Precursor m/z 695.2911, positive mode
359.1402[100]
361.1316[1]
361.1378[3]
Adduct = [2M+Na]+
Neutral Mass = 336.1508
Formula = C17H24N2O3S
Instrument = Bruker timsTOF Pro 2
Collision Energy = 20 eV
Ccs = 265.1
